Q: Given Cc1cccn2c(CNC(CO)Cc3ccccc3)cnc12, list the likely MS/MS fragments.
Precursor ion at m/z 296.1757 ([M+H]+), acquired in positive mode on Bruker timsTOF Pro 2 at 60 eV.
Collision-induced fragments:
133.0767 (999, C8H9N2+), 92.0497 (432), 91.0543 (161, C7H7+), 132.0687 (133, C8H8N2+), 118.0528 (97, C7H6N2+), 145.0764 (83, C9H9N2+), 65.0391 (58), 146.0841 (46, C9H10N2+), 131.0603 (33, C8H7N2+), 105.0705 (22, C8H9+)
CCS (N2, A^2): 167.2
